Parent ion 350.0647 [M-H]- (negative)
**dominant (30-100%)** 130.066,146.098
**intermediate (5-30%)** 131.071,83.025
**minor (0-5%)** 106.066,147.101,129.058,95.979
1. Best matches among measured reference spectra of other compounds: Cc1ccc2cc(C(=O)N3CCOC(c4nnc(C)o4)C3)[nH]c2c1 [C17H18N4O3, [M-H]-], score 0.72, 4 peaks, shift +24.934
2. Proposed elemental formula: C15H17N3O3S2
3. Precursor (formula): C15H16N3O3S2-
4. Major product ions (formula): 146.098 C10H12N-; 130.066 C9H8N-; 106.066 C7H8N-
5. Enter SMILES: CC(=O)Nc1ncc(S(=O)(=O)N2c3ccccc3CC2(C)C)s1
6. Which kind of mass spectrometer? Bruker timsTOF Pro 2
7. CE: 60 eV
8. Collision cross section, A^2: 178.7
